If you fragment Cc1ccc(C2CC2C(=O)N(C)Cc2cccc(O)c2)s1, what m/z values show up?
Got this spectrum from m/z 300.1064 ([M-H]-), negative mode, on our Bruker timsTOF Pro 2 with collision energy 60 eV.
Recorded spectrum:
92.0276:14[C6H4O-] 96.0044:12[C5H4S-] 97.0120:53[C5H5S-] 106.0430:100[C7H6O-] 107.0507:44[C7H7O-] 118.0294:32[C7H4NO-] 122.0189:17[C7H6S-] 134.0613:10[C8H8NO-] 135.0268:12[C8H7S-] 137.0427:35[C8H9S-] 159.0320:23[C9H5NO2-] 174.0563:11[C10H8NO2-]
Ion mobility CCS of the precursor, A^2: 176.6
